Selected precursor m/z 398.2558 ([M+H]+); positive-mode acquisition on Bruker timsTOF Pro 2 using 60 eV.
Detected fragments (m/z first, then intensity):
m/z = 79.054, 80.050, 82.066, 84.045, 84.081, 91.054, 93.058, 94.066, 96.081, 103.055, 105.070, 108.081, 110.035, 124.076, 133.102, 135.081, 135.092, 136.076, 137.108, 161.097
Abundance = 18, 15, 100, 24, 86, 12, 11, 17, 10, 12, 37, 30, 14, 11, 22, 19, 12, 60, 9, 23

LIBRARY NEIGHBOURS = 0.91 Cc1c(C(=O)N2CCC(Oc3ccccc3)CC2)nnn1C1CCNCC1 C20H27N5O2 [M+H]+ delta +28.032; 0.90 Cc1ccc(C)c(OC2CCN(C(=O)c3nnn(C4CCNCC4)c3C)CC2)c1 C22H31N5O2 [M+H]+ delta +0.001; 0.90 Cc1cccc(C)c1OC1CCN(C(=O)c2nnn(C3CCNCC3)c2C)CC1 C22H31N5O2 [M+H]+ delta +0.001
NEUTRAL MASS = 397.2478
FORMULA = C22H31N5O2
DIAGNOSTIC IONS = 84.081 = tetrahydropyridinium (piperidine type)
GROUPS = amide; secondary amine; benzene ring; piperidine
SMILES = Cc1ccc(OC2CCN(C(=O)c3nnn(C4CCNCC4)c3C)CC2)cc1C
